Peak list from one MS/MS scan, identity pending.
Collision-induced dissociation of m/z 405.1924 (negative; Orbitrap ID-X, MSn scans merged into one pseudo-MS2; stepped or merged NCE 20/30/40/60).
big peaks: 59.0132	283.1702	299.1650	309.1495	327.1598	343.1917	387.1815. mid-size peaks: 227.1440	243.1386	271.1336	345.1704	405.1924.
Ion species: [M-H]-
Formula: C22H30O7
Proposed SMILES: C=C1C(=O)C23C(O)C1CCC2C12COC3(O)C(O)C1C(C)(C)CCC2OC(C)=O
Library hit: Lasiokaurin
Dominant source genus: Isodon
